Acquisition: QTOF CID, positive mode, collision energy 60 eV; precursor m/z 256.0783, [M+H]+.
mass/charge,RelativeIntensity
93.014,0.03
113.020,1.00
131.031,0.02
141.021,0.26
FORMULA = C12H11F2NO3
SMILES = O=C(O)CN(C(=O)c1cc(F)ccc1F)C1CC1
